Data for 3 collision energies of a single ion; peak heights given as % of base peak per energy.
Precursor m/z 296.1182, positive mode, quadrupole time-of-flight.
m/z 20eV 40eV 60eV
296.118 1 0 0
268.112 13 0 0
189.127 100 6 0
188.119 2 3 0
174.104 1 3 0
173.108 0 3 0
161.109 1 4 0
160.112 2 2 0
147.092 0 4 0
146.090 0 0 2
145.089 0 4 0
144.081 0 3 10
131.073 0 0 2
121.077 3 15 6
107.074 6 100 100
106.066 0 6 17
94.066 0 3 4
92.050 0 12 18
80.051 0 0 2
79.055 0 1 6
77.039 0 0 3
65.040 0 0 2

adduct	[M+H]+
fragments	107.074 C7H9N+, 106.066 C7H8N+, 92.050 C6H6N+
formula	C12H17N5O2S
smiles	c1(Cn2nnc(C(C)(C)S(C)(=O)=O)n2)cc(C)ccn1
